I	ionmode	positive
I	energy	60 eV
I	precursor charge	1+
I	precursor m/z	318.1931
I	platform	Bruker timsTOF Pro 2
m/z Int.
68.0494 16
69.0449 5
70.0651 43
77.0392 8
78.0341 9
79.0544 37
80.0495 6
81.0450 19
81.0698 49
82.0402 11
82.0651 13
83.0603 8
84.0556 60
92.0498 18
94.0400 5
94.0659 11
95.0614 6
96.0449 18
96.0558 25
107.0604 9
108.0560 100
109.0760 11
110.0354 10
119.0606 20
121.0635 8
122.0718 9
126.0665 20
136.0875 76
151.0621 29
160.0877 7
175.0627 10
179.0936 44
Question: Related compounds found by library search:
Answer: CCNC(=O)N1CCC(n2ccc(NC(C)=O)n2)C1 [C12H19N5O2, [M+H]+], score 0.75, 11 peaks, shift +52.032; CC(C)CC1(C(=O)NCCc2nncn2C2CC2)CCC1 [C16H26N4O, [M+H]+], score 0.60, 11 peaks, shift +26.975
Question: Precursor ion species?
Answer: [M+H]+
Question: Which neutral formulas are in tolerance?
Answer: C16H23N5O2 (+2.0 ppm), C14H28N3O3P (-3.2 ppm), C16H31NOS2 (+3.5 ppm); 15 CHNOPSFCl formulas within 10 ppm
Question: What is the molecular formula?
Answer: C16H23N5O2
Question: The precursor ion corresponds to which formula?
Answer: C16H24N5O2+
Question: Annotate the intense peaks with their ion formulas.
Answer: 179.0936 C8H11N4O+; 136.0875 C7H10N3+; 108.0560 C5H6N3+; 84.0556 C3H6N3+; 81.0698 C6H9+
Question: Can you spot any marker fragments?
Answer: 70.0651 = pyrrolinium (proline/pyrrolidine immonium)
Question: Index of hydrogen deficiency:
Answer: 8
Question: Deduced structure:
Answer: CC(=O)Nc1ccn(C2CCN(C(=O)NC3C=CCCC3)C2)n1
